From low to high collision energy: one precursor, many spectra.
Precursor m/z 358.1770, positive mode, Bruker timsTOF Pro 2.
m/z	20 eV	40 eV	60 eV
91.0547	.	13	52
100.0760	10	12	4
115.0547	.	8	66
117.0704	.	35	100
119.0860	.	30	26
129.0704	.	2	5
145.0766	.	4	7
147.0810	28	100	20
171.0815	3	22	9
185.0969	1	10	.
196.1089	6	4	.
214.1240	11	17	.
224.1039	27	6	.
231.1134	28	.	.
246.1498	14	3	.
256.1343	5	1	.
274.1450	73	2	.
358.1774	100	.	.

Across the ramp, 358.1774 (C19H24N3O4+) is the base peak at the low end and 117.0704 (C9H9+) at the high end.
Q: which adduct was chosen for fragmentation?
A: [M+H]+
Q: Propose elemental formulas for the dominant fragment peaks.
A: 274.1450 C16H20NO3+, 246.1498 C15H20NO2+, 224.1039 C10H14N3O3+, 214.1240 C14H16NO+, 147.0810 C10H11O+, 119.0860 C9H11+, 117.0704 C9H9+, 115.0547 C9H7+
Q: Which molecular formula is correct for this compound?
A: C19H23N3O4
Q: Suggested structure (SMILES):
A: C1(OC)CC(c2nnc(C)o2)N(C(=O)COc2ccc3c(c2)CCC3)C1
